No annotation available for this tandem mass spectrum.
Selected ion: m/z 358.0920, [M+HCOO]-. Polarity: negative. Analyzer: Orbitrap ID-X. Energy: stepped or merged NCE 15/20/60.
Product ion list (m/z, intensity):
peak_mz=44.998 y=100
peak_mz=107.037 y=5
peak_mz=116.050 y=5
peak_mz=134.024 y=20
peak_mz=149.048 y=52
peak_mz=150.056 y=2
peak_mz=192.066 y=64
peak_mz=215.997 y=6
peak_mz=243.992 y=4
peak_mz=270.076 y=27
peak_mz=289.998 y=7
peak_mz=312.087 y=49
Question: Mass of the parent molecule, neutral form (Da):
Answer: 313.0950
Question: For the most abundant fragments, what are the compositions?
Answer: 312.087 C17H14NO5-, 270.076 C15H12NO4-, 192.066 C10H10NO3-, 149.048 C8H7NO2-, 134.024 C7H4NO2-, 116.050 C8H6N-, 107.037 C6H5NO-, 44.998 CHO2-
Question: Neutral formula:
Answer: C17H15NO5
Question: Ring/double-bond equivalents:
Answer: 11
Question: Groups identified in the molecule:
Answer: lactone, amide, benzene ring
Question: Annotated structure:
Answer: c1cccc2c1OC(C)(Oc1ccc(NC(C)=O)cc1)OC2=O
Question: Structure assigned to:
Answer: Parcetasal
